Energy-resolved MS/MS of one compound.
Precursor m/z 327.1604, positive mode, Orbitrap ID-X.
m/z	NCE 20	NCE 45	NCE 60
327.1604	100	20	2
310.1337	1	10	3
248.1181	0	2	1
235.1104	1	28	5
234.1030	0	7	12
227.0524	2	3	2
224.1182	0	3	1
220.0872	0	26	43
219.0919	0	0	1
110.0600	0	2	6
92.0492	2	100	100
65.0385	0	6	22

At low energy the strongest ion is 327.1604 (C21H19N4+), but at high energy 92.0492 (C6H6N+) outgrows it.
ADDUCT: [M+H]+
FRAGMENTS: 310.1337 C21H16N3+, 235.1104 C15H13N3+, 234.1030 C15H12N3+, 220.0872 C14H10N3+, 92.0492 C6H6N+
FORMULA: C21H18N4
SMILES: Cc1ccc2nc(NCc3cccnc3)nc(-c3ccccc3)c2c1
